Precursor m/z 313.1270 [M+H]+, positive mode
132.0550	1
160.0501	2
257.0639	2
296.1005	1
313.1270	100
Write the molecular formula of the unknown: C14H15F3N4O. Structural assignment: CC(C)(C)C(NC(=O)c1ccnc2nccnc12)C(F)(F)F. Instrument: Orbitrap ID-X. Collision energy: NCE 20.
